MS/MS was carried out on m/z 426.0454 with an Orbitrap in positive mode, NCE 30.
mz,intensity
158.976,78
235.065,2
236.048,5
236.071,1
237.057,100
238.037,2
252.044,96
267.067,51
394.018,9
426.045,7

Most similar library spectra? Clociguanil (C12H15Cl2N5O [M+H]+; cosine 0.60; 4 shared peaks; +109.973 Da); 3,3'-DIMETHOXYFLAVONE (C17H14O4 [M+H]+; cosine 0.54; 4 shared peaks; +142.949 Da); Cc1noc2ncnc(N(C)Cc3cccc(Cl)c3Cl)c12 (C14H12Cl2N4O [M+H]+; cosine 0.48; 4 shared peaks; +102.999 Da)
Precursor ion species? [M+H]+
Elemental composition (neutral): C18H17Cl2N3O3S
Major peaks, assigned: 394.018 C17H14Cl2N3O2S+, 252.044 C10H10N3O3S+, 158.976 C7H5Cl2+
What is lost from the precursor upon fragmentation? CH4O (methanol) to 394.018
Give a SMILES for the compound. COCc1cnc2c(c1SCc1ccc(Cl)cc1Cl)c(=O)n(C)c(=O)n2C
